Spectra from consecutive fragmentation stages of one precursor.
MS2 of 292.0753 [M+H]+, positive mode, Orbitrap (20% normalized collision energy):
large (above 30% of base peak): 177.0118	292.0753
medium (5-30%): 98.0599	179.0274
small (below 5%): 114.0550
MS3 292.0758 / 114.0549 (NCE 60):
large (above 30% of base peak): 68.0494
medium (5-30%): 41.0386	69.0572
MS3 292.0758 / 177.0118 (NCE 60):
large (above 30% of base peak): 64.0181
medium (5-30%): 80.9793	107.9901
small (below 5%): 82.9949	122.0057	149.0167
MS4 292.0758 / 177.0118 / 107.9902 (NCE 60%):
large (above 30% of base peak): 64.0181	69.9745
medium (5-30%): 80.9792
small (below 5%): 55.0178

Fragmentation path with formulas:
C13H14N3O3S+, minus C8H6N2OS gives C5H8NO2+
C13H14N3O3S+, minus C5H9NO2 gives C8H5N2OS+
What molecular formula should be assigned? C13H13N3O3S. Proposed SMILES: Cc1nsc2ncc(C(=O)N3CCC(C(=O)O)C3)cc12.
